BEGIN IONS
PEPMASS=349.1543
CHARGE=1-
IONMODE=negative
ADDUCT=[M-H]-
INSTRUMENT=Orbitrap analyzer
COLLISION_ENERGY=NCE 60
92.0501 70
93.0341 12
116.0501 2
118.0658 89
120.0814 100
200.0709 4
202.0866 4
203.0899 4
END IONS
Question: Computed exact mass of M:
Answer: 350.1630
Question: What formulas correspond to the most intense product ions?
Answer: 202.0866 C12H12NO2-; 200.0709 C12H10NO2-; 120.0814 C8H10N-; 118.0658 C8H8N-; 92.0501 C6H6N-
Question: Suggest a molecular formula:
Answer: C21H22N2O3
Question: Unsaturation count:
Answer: 12
Question: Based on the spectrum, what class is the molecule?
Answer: Benzenoids > Benzene and substituted derivatives > Anilides
Question: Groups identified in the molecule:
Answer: amide, phenol, benzene ring, pyridine
Question: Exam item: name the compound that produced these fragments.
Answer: Paquinimod
Question: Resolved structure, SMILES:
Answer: CCc1cccc2c1c(O)c(C(=O)N(CC)c1ccccc1)c(=O)n2C
